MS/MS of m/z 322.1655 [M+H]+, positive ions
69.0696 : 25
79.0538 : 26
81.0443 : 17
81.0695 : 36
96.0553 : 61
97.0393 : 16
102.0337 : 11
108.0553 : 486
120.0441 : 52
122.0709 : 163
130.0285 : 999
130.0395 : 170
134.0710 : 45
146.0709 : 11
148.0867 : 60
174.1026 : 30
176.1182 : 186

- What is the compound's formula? C18H19N5O
- Assigned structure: N#Cc1ccc(C(=O)NCC2CCN(c3ncccn3)CC2)cc1
- MS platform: Orbitrap ID-X
- CE: 60% (normalized)
